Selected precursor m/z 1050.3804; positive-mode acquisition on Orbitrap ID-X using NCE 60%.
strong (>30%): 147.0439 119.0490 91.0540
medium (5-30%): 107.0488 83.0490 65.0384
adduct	[M+NH4]+
neutral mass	1032.3475
formula	C49H60O24
fragments	147.0439 C9H7O2+, 119.0490 C8H7O+, 107.0488 C7H7O+, 91.0540 C7H7+, 83.0490 C5H7O+, 65.0384 C5H5+
diagnostic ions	147.0439 = coumaroyl acylium, 107.0488 = hydroxybenzyl, 91.0540 = benzyl/tropylium
smiles	CC(=O)OC1C(OC2C(C)OC(Oc3cc(O)c(C4OCC(O)C(O)C4OC4OC(C)C(O)C(O)C4O)c(O)c3C(=O)CCc3ccc(O)cc3)C(OC(=O)C=Cc3ccc(O)cc3)C2O)OC(C)C(O)C1O
